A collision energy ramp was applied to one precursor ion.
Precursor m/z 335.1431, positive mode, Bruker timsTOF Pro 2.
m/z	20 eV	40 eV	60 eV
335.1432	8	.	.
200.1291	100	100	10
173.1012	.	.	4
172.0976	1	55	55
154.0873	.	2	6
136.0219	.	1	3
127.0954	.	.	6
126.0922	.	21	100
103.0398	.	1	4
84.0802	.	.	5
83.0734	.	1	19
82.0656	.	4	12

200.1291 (C10H18NO3+) dominates at low energy and 126.0922 (C7H12NO+) at high energy.
Adduct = [M+H]+
Fragments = 200.1291 C10H18NO3+, 172.0976 C8H14NO3+, 126.0922 C7H12NO+, 83.0734 C5H9N+, 82.0656 C5H8N+
Formula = C17H22N2O3S
Smiles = CCOC(=O)C(C)(O)CN1CCCC1c1nc2ccccc2s1
